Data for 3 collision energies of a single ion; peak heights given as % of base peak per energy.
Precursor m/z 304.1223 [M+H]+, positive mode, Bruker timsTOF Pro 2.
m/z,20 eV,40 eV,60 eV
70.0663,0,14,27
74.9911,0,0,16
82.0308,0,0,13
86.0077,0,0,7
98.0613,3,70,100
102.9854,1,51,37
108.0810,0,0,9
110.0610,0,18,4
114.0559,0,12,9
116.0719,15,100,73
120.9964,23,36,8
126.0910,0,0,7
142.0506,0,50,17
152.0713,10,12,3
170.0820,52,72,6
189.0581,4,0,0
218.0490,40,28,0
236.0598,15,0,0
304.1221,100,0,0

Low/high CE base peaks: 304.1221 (C13H22NO5S+) / 98.0613 (C5H8NO+).
Molecular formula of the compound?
C13H21NO5S
Deduced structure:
C1(C(=O)O)CCN(C(=O)CCS(=O)(=O)C2CCCC2)C1
